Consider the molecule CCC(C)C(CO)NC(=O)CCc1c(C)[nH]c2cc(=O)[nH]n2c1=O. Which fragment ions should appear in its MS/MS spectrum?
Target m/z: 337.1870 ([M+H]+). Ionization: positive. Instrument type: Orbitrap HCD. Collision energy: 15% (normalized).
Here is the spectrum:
dominant, over 30%	220.0716 [C10H10N3O3+]	319.1763 [C16H23N4O3+]
intermediate, 5 to 30%	118.1226 [C6H16NO+]	337.1869 [C16H25N4O4+]
minor, up to 5%	219.0878 [C10H11N4O2+]
